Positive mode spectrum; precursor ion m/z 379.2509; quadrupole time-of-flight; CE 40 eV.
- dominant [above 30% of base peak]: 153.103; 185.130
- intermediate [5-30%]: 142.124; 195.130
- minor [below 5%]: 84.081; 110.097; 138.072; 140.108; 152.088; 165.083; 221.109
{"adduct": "[M+H]+", "formula": "C20H31FN4O2", "smiles": "COCCN1CCC(NC(=O)N2CCN(c3ccccc3F)CC2C)CC1"}
